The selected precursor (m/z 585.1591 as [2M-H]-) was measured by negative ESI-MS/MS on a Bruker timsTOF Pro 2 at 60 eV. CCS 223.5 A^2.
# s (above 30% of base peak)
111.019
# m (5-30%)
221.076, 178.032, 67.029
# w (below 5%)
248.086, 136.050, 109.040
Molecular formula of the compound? C13H15N3O3S. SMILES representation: CCc1ccc(C(=O)NCCn2cnc(C(=O)O)c2)s1. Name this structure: 1-{2-[(5-ethylthiophen-2-yl)formamido]ethyl}-1H-imidazole-4-carboxylic acid.
